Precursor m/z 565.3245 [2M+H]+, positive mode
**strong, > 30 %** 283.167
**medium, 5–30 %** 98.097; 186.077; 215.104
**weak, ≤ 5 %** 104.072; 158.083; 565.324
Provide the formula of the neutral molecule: C14H22N2O4
Which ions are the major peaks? 283.167 C14H23N2O4+; 215.104 C9H15N2O4+; 186.077 C8H12NO4+; 104.072 C4H10NO2+; 98.097 C6H12N+
IHD? 5
SMILES: CCN(CC(=O)O)C(=O)C1CC(=O)N(C2CCCC2)C1
What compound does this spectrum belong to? 2-[1-(1-cyclopentyl-5-oxopyrrolidin-3-yl)-N-ethylformamido]acetic acid
Instrument: Bruker timsTOF Pro 2
CE: stepped 20/40/60 eV
Collision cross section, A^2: 228.1
